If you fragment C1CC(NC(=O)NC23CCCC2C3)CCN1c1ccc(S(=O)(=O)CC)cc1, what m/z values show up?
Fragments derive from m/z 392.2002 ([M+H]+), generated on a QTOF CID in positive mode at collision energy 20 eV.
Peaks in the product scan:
30-100% | 98.0969, 295.1120, 392.2003
5-30% | 252.1051, 269.1322, 297.1111
0-5% | 81.0698
